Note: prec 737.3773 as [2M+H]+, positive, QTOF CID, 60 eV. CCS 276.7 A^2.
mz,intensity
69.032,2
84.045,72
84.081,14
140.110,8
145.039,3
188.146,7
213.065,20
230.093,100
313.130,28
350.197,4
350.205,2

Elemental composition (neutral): C20H24N4O3. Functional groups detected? amide, lactam, benzene ring. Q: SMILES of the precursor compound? c1(-c2noc(C3CC3)n2)cccc(C(=O)NC2CC(=O)N(C(C)(C)C)C2)c1.
